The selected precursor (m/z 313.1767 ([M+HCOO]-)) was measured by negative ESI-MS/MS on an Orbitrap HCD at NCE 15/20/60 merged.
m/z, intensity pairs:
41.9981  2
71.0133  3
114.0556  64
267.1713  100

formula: C14H24N2O3
fragments: 267.1713 C14H23N2O3-; 114.0556 C5H8NO2-; 71.0133 C3H3O2-
smiles: CC(NC(=O)NC1CC(C(=O)O)C1)C1CCCCC1
